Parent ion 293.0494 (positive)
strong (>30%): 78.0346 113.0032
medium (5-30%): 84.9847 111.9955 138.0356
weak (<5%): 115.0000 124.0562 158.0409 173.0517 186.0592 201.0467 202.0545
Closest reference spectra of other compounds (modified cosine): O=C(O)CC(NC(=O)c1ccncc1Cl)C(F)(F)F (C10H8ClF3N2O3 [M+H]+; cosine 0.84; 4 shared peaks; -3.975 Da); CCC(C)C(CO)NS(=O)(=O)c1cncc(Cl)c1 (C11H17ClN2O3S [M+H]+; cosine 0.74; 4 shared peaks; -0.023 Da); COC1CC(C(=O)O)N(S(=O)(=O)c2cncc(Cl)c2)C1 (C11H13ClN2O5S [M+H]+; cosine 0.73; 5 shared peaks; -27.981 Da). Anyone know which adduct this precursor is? [M+H]+. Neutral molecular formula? C14H10ClFN2O2. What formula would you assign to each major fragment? 138.0356 C7H5FNO+. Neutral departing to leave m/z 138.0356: C7H6ClNO. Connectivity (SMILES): O=C(c1ccncc1Cl)N1CCOc2ccc(F)cc21. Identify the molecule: 4-(3-chloropyridine-4-carbonyl)-6-fluoro-3,4-dihydro-2H-1,4-benzoxazine. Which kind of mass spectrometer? Bruker timsTOF Pro 2. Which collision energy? 60 eV. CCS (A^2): 162.4.
